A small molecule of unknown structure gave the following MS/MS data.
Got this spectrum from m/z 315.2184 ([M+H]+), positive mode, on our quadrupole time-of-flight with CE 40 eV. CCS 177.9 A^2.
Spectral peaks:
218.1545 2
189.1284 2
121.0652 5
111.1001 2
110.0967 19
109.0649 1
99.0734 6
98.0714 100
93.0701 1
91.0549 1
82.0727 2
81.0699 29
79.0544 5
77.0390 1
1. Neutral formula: C18H26N4O
2. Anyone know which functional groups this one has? secondary amine, benzene ring
3. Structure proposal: c1ccc(OC2CCCCC2NCc2nnc(C)n2C)cc1C
